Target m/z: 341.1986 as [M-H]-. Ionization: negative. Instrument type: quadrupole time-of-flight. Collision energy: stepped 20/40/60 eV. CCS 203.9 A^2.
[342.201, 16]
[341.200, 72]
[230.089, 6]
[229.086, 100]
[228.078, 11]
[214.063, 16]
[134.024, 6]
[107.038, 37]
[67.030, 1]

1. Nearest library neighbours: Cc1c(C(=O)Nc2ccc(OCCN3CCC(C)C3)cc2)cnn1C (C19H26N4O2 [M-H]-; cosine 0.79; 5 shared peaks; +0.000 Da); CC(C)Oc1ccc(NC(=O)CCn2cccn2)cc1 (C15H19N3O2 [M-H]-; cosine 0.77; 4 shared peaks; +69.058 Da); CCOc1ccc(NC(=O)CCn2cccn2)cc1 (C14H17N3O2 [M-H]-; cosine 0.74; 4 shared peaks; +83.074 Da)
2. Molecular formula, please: C19H26N4O2
3. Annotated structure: CCn1cc(C(=O)Nc2ccc(OCCN3CCC(C)C3)cc2)cn1
